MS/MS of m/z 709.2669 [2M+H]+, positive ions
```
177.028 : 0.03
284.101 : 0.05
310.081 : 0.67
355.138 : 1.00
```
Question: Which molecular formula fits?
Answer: C16H17F3N4O2
Question: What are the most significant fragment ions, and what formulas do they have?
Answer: 355.138 C16H18F3N4O2+, 284.101 C13H13F3N3O+
Question: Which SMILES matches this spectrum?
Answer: CCNC(=O)c1ccc(C)c(NC(=O)c2cnn(CC(F)(F)F)c2)c1
Question: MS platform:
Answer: Bruker timsTOF Pro 2
Question: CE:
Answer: stepped 20/40/60 eV
Question: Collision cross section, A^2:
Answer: 253.5
